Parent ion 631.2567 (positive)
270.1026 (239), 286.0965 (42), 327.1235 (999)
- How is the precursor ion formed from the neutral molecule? [2M+Na]+
- Exact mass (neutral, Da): 304.1336
- Elemental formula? C15H17FN4O2
- Compound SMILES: Cc1nonc1CNC(=O)N1CCCC1c1cccc(F)c1
- MS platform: Bruker timsTOF Pro 2
- CE: 20/40/60 eV combined
- Collision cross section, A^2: 236.8
